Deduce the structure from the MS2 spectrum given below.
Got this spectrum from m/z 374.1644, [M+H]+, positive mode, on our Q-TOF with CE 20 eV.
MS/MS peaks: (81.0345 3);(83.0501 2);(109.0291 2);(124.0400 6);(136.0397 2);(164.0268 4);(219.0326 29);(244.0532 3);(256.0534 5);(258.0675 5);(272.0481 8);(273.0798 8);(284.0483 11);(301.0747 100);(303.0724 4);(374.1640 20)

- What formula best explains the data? C20H24ClN3O2
- What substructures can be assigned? amide, tertiary amine, benzene ring, indole, furan, aryl chloride
- Resolved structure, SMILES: c1ccc(Cl)c2[nH]cc(CCNC(=O)c3ccc(CN(CC)CC)o3)c12
